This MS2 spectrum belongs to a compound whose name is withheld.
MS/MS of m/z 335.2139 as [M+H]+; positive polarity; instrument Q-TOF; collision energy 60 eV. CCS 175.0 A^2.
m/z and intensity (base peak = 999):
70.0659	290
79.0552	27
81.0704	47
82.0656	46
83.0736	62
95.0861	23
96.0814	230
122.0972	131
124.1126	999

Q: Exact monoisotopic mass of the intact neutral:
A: 334.2057
Q: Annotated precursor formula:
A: C19H28FN2O2+
Q: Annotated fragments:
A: 124.1126 C8H14N+; 96.0814 C6H10N+; 83.0736 C5H9N+; 82.0656 C5H8N+; 81.0704 C6H9+; 70.0659 C4H8N+
Q: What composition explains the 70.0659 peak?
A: C4H8N+
Q: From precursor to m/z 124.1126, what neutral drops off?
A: C11H14FNO2
Q: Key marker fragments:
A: 70.0659 = pyrrolinium (proline/pyrrolidine immonium)
Q: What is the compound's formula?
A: C19H27FN2O2
Q: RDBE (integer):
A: 7
Q: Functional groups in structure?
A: tertiary amine; aniline nitrogen; benzene ring; piperidine; pyrrolidine; aryl fluoride
Q: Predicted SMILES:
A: Fc1ccc(OCC2CCCO2)c(NC2CCN3CCCC3C2)c1
